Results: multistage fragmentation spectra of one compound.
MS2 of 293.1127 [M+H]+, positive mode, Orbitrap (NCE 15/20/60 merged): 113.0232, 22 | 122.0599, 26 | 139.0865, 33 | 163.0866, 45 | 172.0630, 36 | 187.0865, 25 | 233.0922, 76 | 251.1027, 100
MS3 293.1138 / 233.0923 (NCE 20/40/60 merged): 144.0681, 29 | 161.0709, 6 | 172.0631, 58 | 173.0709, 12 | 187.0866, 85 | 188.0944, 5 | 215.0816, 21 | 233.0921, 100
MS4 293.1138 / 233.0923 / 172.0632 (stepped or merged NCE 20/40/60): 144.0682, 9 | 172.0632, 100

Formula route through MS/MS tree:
C14H17N2O5+, minus C2H4O2 gives C12H13N2O3+, minus C2H5O2 gives C10H8N2O+
Provide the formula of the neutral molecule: C14H16N2O5
Resolved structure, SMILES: COc1ccc(NC(C)=O)c(NC(=O)C2CC2C(=O)O)c1
